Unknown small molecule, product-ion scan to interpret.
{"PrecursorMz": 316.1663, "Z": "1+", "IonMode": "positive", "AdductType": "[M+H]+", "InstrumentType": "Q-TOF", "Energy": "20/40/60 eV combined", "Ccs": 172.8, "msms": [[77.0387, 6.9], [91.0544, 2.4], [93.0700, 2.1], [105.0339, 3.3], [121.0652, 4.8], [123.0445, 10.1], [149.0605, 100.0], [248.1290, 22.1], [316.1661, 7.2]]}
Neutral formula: C17H21N3O3. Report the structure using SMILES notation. COC1CC(c2ncc[nH]2)N(Cc2ccc3c(c2)OCCO3)C1.
